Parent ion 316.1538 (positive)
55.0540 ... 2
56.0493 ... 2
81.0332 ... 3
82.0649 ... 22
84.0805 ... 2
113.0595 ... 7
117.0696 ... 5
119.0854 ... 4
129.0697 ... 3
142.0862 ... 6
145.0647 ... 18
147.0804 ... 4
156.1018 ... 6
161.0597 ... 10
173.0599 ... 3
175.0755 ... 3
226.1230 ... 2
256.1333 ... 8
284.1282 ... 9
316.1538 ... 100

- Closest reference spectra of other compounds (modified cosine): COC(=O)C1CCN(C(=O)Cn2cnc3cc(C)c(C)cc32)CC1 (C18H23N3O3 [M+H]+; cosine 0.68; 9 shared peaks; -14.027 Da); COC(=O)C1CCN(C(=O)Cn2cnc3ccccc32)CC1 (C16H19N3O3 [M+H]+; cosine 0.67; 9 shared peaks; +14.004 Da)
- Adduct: [M+H]+
- Give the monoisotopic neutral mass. 315.1471
- Deduce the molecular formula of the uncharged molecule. C18H21NO4
- What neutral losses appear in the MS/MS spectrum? CH4O (methanol) to 284.1282
- What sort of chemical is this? Phenylpropanoids and polyketides / Coumarins and derivatives
- What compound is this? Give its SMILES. COC(=O)C1CCN(Cc2cc(=O)oc3cc(C)ccc23)CC1
- Which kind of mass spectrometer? Orbitrap ID-X
- Which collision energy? NCE 20/45/60 merged
